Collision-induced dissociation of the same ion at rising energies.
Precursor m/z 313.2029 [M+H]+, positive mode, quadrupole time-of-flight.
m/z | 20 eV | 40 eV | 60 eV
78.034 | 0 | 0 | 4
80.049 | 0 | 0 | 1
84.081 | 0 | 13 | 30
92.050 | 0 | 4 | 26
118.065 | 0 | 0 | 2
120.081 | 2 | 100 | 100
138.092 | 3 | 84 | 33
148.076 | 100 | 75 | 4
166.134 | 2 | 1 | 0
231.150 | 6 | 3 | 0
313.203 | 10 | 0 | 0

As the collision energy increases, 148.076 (C9H10NO+) gives way to 120.081 (C8H10N+) as the dominant ion.
formula	C18H24N4O
smiles	Cc1cnn(CC2CCCN2C(=O)CCCc2ccccn2)c1
name	1-{2-[(4-methyl-1H-pyrazol-1-yl)methyl]pyrrolidin-1-yl}-4-(pyridin-2-yl)butan-1-one
